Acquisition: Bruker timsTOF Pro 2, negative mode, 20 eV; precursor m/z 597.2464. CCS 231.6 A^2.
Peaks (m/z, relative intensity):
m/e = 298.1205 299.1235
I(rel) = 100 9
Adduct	[2M-H]-
Formula	C16H17N3O3
